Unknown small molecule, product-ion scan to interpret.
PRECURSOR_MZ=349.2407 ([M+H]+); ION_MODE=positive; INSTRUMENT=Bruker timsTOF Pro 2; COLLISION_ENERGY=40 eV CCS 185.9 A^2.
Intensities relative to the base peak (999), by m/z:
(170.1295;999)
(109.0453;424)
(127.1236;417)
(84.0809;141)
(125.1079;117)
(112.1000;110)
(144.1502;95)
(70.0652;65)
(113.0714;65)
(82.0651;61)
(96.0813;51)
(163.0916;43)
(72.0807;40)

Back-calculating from [M+H]+, 349.2407 - 1.0073 yields a neutral mass of 348.2334 Da.
Note: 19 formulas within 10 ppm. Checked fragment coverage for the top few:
C16H30F2N4O2 -0.7 ppm, 82%
C19H29FN4O +2.5 ppm, 98%
C11H28N10O3 -3.3 ppm, 82%
C14H32N6O2S +7.7 ppm, 82%
A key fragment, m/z 109.0453, matches C7H6F+ derived from C19H29FN4O and has no counterpart in C11H28N10O3.
C19H29FN4O accounts for the largest share of fragment intensity and is selected (+2.5 ppm, RDBE 7).
Observed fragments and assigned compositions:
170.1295 C8H16N3O+, loss of C11H14FN
127.1236 C7H15N2+, loss of C12H15FN2O
125.1079 C7H13N2+, loss of C12H17FN2O
109.0453 C7H6F+, loss of C12H24N4O; fluorobenzyl
84.0809 C5H10N+, loss of C14H20FN3O
Structural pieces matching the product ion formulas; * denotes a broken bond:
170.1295 *C(=O)NCC1CN(C)CCN1C
127.1236 *CC1CN(C)CCN1C
125.1079 *CC1CN(C)CCN1C
109.0453 *C(*)c1ccc(F)cc1
Assigned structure N(C(=O)NCC1CN(C)CCN1C)C(c1ccc(F)cc1)C1CCC1; molecular formula C19H29FN4O.
